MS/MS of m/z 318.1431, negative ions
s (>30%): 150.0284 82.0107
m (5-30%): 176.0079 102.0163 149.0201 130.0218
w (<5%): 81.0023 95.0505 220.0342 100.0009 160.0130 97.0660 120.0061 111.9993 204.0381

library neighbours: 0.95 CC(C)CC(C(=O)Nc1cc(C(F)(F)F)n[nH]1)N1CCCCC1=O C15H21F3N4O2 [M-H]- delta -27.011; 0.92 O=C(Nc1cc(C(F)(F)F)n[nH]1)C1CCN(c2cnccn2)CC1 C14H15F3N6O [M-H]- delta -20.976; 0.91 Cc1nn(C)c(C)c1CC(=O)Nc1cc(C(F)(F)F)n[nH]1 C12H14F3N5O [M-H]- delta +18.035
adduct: [M-H]-
formula: C14H20F3N3O2
precursor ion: C14H19F3N3O2-
smiles: CCC(OC1CCCCC1)C(=O)Nc1cc(C(F)(F)F)n[nH]1
instrument: Bruker timsTOF Pro 2
collision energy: 60 eV
ccs: 175.3
